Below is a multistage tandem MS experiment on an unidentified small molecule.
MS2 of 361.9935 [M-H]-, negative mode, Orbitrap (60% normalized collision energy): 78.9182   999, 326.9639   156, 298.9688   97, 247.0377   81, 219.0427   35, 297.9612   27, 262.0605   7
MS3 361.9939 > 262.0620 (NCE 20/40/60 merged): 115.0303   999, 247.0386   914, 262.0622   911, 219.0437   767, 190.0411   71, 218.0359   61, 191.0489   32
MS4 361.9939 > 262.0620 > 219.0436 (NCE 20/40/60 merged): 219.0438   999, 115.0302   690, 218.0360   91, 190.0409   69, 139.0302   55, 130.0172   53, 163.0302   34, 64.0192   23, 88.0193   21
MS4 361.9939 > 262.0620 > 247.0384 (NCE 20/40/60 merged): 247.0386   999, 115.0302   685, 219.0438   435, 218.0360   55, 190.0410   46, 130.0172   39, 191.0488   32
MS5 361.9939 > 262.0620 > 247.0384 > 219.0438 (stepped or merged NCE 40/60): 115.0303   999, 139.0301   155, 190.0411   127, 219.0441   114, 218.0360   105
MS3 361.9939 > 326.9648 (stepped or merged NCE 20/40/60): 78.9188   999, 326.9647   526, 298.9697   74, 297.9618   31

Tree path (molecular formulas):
C15H10BrFN3O2- -(BrFH2)-> C15H8N3O2- -(CH3)-> C14H5N3O2- -(CO)-> C13H5N3O-
C15H10BrFN3O2- -(CH4F)-> C14H6BrN3O2-
1. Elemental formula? C15H11BrFN3O2
2. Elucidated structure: COc1cc2c(Nc3ccc(Br)cc3F)ncnc2cc1O
